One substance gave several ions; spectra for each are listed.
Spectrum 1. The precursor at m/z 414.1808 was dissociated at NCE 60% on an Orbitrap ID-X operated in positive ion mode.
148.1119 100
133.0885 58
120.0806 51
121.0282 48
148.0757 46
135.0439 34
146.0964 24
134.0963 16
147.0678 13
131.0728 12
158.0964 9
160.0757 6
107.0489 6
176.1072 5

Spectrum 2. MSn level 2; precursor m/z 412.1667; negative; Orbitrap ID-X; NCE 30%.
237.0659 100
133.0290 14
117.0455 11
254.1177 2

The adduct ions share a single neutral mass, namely 413.1735 from 414.1808 as [M+H]+; 413.1740 from 412.1667 as [M-H]-.
1. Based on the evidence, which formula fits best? C25H23N3O3
2. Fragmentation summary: from the [M+H]+ precursor, 148.1119 C10H14N+, 148.0757 C9H10NO+, 133.0885 C9H11N+, 121.0282 C7H5O2+, 120.0806 C8H10N+
3. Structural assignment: CCc1cccc(C)c1NC(=O)COc1ccccc1C(=O)Nc1ccc(C#N)cc1
